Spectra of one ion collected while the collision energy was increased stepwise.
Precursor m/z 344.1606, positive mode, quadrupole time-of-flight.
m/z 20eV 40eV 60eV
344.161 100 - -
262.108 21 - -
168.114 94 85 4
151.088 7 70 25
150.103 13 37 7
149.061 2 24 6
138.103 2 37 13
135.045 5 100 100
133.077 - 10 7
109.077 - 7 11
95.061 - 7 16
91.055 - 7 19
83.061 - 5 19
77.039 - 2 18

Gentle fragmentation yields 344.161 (C18H22N3O4+) as the main ion, while stronger fragmentation makes 135.045 (C8H7O2+) the main ion.
adduct	[M+H]+
formula	C18H21N3O4
smiles	Cn1nccc1C1OCCC1NC(=O)CCc1cccc2c1OCO2
